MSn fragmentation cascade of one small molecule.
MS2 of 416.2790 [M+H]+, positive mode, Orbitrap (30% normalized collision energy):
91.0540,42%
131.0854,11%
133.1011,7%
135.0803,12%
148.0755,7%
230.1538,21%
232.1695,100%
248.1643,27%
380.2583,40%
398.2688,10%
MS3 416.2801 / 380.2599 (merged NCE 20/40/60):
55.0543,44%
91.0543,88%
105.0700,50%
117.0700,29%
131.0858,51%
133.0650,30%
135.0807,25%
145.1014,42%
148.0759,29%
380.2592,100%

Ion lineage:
C25H38NO4+, minus H4O2 gives C25H34NO2+
Q: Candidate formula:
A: C25H37NO4
Q: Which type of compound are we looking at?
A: Benzyl alcohols
Q: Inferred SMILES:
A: OCc1cc(C(O)CNCCCCCCOCCCCc2ccccc2)ccc1O
Q: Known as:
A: salmeterol
